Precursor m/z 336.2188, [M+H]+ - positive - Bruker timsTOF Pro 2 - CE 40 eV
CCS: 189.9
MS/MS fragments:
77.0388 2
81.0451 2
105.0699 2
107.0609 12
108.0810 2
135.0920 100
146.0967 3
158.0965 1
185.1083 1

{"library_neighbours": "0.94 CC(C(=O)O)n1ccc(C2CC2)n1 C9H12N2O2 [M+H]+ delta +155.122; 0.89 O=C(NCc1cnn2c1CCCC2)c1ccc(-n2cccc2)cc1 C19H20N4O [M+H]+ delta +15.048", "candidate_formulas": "C20H25N5 (+1.6 ppm), C17H26FN5O (-1.8 ppm), C15H31FN3O2P (-6.8 ppm), C20H30FNS (+9.6 ppm); 18 CHNOPSFCl formulas within 10 ppm", "formula": "C20H25N5", "smiles": "c12cc(C(C)Nc3cnn(-c4cc(C)ccc4C)c3C)nn1CCC2"}
